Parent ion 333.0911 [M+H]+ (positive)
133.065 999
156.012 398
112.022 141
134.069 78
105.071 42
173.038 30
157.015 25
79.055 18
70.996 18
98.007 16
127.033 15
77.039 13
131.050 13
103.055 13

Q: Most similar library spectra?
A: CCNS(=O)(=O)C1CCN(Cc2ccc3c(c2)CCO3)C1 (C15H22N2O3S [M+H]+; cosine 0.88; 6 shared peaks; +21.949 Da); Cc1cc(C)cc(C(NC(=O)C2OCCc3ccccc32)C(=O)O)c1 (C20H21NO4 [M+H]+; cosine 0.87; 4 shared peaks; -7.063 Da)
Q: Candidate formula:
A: C16H16N2O4S
Q: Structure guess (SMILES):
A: s1cc(CC(=O)O)nc1CNC(=O)Cc1ccc2c(c1)CCO2
Q: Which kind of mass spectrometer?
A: Bruker timsTOF Pro 2
Q: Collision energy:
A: 40 eV
Q: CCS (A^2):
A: 180.8
